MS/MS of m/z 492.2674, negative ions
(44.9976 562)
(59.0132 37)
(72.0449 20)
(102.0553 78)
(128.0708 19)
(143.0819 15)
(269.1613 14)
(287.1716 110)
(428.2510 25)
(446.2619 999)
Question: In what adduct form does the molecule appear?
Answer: [M+HCOO]-
Question: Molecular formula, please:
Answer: C19H37N5O7
Question: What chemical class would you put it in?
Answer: Organic oxygen compounds > Organooxygen compounds > Carbohydrates and carbohydrate conjugates
Question: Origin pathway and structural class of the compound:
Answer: Carbohydrates > Polyols
Question: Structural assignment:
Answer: CNC1C(O)C(OC2C(N)CC(N)C(OC3OC(CN)=CCC3N)C2O)OCC1(C)O
Question: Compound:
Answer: sisomicin
Question: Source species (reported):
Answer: Micromonospora inyonensis
Question: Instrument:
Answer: Orbitrap ID-X
Question: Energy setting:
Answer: NCE 20
